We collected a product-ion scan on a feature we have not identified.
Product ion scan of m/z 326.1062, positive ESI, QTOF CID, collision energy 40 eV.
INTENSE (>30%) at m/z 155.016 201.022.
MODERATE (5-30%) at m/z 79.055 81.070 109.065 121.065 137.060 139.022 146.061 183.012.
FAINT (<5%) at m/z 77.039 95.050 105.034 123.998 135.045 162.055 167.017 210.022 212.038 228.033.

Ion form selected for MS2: [M+H]+. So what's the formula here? C15H19NO5S. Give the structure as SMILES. COc1ccc(S(=O)(=O)N2CC=C(C)CC2)c(CC(=O)O)c1.
